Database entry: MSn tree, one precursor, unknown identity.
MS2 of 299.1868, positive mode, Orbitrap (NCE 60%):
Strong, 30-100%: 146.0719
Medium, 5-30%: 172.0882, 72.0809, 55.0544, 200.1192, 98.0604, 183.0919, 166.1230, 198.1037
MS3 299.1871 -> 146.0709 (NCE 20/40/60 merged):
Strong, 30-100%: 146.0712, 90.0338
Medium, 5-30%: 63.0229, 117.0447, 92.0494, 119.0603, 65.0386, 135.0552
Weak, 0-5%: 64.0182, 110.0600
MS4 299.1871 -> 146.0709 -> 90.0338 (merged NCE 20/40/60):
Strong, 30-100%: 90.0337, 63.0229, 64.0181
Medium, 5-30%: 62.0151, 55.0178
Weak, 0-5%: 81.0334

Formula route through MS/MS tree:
C17H23N4O+ -(C9H15NO)-> C8H8N3+ -(C2H4N2)-> C6H4N+
Question: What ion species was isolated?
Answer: [M+H]+
Question: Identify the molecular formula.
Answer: C17H22N4O
Question: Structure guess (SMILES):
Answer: Cc1ccc(C#N)c(N2CCC(C(=O)N3CCCC3)CC2)n1
